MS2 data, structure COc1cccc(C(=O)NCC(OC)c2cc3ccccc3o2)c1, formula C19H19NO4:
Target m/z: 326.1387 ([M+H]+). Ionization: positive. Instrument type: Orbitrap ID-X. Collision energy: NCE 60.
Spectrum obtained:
(77.0382;3) "C6H5+", (79.0538;4) "C6H7+", (92.0253;6) "C6H4O+", (95.0488;18) "C6H7O+", (107.0488;6) "C7H7O+", (125.0593;59), (135.0437;100) "C8H7O2+"
